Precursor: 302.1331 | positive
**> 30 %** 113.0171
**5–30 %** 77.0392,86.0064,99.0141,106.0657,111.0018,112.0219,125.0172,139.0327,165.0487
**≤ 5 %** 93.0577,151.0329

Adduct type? [M+H]+. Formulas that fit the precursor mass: C11H14F3N7 (-1.5 ppm), C16H19N3OS (+3.1 ppm), C11H19F4N3S (+7.4 ppm), C10H19ClF3N5 (-7.6 ppm), C17H20NO2P (+8.8 ppm); 31 CHNOPSFCl formulas within 10 ppm. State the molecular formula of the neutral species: C16H19N3OS. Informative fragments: 77.0392 = phenyl. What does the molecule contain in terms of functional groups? amide, benzene ring, piperidine, thiazole. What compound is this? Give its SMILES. c1csc(N2CCC(C(=O)N(C)c3ccccc3)CC2)n1. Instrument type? Bruker timsTOF Pro 2. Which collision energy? 60 eV. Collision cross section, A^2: 171.6.
